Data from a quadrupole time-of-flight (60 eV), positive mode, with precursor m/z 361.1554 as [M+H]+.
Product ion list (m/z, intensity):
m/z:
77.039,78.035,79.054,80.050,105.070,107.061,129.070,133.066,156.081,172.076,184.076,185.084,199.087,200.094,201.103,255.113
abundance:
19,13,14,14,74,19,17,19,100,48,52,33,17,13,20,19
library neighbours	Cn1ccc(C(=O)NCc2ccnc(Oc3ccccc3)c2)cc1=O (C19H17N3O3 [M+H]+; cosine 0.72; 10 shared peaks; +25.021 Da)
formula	C22H20N2O3
diagnostic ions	77.039 = phenyl
groups	amide, benzene ring, pyridine
smiles	O=C(NCc1ccnc(Oc2ccccc2)c1)C1COc2ccccc2C1
name	N-[(2-phenoxypyridin-4-yl)methyl]-3,4-dihydro-2H-1-benzopyran-3-carboxamide
